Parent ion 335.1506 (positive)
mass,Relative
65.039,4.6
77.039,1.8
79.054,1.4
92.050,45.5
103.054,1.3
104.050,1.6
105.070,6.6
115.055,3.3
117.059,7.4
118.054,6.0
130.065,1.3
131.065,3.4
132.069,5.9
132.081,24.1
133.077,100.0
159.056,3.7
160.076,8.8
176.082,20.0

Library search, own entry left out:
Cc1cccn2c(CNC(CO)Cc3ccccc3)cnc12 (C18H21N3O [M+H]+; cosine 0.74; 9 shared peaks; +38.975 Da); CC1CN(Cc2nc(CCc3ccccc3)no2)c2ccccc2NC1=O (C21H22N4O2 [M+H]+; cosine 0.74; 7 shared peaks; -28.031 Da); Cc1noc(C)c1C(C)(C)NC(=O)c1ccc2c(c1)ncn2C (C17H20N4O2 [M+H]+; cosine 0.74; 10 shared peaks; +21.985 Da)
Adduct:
[M+H]+
State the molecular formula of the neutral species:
C19H18N4O2
Best-matching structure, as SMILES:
n12cc(C)ccc1ncc2C(=O)NC(C)c1ccc2c(c1)CC(=O)N2
Substance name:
6-methyl-N-[1-(2-oxo-2,3-dihydro-1H-indol-5-yl)ethyl]imidazo[1,2-a]pyridine-3-carboxamide
Instrument:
Bruker timsTOF Pro 2
CE:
60 eV
CCS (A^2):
192.2
